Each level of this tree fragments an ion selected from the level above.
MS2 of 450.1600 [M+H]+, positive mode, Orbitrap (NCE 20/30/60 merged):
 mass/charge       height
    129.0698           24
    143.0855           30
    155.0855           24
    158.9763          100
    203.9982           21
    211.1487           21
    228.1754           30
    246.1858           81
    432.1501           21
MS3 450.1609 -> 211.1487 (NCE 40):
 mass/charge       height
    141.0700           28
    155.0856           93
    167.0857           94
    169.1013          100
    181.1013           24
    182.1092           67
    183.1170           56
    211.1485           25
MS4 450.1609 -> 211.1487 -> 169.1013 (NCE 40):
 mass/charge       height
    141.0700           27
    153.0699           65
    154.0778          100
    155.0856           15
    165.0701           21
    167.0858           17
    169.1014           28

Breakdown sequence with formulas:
C24H30Cl2NO3+ -(C8H11Cl2NO3)-> C16H19+ -(C3H6)-> C13H13+
{"formula": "C24H29Cl2NO3", "class": "Tetrahydroisoquinolines", "smiles": "CC1c2cccc(CCC(C)(C)O)c2CC(CO)N1C(=O)Cc1c(Cl)cccc1Cl", "name": "Mevidalen"}
